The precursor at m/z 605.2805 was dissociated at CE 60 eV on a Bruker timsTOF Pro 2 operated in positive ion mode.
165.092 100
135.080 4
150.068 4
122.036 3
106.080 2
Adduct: [2M+H]+
Neutral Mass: 302.1379
Formula: C15H18N4O3
Fragments: 165.092 C10H13O2+; 150.068 C7H8N3O+; 135.080 C9H11O+
Rdbe: 9
Groups: methoxy; urea; benzene ring
Smiles: COc1ccc(C(C)NC(=O)Nc2cccnn2)c(OC)c1
